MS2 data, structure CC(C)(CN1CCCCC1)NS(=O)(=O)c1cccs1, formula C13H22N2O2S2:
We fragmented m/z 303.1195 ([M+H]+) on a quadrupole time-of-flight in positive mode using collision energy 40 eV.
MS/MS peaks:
84.081 Th / 25 C5H10N+; 86.097 Th / 3 C5H12N+; 98.097 Th / 2 C6H12N+; 98.990 Th / 3; 110.097 Th / 13 C7H12N+
125.120 Th / 12 C8H15N+; 140.144 Th / 100 C9H18N+; 146.958 Th / 12 C4H3O2S2+
